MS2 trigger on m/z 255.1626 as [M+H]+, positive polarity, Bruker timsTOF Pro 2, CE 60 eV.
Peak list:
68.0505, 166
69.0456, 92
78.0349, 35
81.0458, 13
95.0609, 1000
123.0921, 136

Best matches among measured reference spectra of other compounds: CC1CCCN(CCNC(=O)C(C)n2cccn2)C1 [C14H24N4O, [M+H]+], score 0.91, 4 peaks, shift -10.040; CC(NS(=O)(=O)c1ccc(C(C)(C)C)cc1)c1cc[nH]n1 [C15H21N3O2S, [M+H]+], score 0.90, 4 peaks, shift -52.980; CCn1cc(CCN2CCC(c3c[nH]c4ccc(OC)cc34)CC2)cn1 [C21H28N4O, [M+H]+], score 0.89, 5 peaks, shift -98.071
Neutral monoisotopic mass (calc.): 254.1543
Formula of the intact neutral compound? C12H19FN4O
For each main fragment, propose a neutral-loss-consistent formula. 123.0921 C7H11N2+, 95.0609 C5H7N2+, 68.0505 C4H6N+
Anyone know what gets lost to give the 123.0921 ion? C5H9FN2O
What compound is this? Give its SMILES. CCn1cc(CCN2CC(F)CC2C(N)=O)cn1
